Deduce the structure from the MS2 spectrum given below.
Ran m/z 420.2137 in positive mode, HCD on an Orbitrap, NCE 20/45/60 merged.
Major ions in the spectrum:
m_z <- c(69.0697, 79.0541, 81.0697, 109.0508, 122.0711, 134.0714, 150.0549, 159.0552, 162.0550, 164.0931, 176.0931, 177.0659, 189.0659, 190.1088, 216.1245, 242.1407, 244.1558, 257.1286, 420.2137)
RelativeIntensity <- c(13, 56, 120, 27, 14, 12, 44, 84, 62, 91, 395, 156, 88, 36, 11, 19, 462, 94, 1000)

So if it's [M+H]+, the molecule itself is 420.2137 - 1.0073 = 419.2064 Da.
Q: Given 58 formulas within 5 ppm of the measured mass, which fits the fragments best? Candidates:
C22H25N7O2 -1.3 ppm, 100%
C17H25F4N7O +1.8 ppm, 75%
C21H29N3O6 +1.9 ppm, 69%
C17H28F3N7S -3.5 ppm, 94%
Alternative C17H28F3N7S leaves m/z 159.0552 unexplained; C22H25N7O2 annotates it as C9H7N2O+.
Result: C22H25N7O2 explains the most MS/MS signal at -1.3 ppm, RDBE 14.
Main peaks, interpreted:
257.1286 C15H17N2O2+, loss of C7H9N5
244.1558 C13H18N5+, loss of C9H8N2O2
177.0659 C9H9N2O2+, loss of C13H17N5
176.0931 C8H10N5+, loss of C14H16N2O2
81.0697 C6H9+, loss of C16H17N7O2
Assign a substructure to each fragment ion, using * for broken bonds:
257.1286 *CCC(CC*)Cn1cnc2cc(OC)ccc2c1=O
244.1558 *CC1CCN(c2c(C)c(C)nc3ncnn23)CC1
177.0659 *n1cnc2cc(OC)ccc2c1=O
With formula C22H25N7O2, the structure that explains the spectrum is COc1ccc2c(=O)n(CC3CCN(c4c(C)c(C)nc5ncnn45)CC3)cnc2c1.
